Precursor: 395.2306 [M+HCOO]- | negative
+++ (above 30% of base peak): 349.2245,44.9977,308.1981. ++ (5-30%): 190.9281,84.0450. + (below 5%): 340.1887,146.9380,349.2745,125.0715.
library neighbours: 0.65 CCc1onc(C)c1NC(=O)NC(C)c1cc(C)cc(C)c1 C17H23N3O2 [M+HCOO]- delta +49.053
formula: C18H30N4O3
fragments: 349.2245 C18H29N4O3-, 308.1981 C16H26N3O3-, 84.0450 C4H6NO-
smiles: CCc1onc(C)c1NC(=O)NCC1(N2CCOCC2)CCCCC1
instrument: Orbitrap ID-X
collision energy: NCE 20
